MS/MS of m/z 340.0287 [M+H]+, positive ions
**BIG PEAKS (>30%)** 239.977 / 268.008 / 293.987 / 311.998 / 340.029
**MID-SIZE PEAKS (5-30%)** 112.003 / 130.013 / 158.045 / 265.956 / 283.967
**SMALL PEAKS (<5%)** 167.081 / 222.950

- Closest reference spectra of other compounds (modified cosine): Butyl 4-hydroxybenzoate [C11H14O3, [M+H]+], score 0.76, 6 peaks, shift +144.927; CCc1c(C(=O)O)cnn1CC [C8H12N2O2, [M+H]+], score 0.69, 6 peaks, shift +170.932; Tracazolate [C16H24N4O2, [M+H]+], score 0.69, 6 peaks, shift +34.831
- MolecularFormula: C13H14BrN3O3
- What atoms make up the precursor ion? C13H15BrN3O3+
- List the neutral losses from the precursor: C2H4 (ethylene) to 311.998
- Compound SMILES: CCOc1nc(C(=O)N(CC)c2ccc(Br)cn2)co1
- Instrument: Orbitrap ID-X
- Which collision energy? NCE 20%
